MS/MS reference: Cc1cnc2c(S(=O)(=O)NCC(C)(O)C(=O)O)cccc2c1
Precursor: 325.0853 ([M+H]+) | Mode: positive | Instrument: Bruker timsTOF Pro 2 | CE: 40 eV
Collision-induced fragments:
115.055 28
142.065 100 C10H8N+
162.038 4 C9H8NS+
190.033 42 C10H8NOS+
206.027 15 C10H8NO2S+
CCS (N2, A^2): 166.7
